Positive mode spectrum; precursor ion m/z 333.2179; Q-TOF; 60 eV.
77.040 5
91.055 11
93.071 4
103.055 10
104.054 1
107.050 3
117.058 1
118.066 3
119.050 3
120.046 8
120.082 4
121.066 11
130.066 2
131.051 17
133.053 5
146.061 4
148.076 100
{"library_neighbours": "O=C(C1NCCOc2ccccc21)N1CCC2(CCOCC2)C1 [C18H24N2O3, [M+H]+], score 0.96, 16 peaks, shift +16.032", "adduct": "[M+H]+", "neutral_mass": "332.2100", "candidate_formulas": "C16H29FN2O4 (-1.5 ppm), C19H28N2O3 (+1.9 ppm), C17H30F2N2S (+2.5 ppm); 19 CHNOPSFCl formulas within 10 ppm", "formula": "C19H28N2O3", "smiles": "CC(C)(CNC(=O)C1NCCOc2ccccc21)C1CCOCC1"}
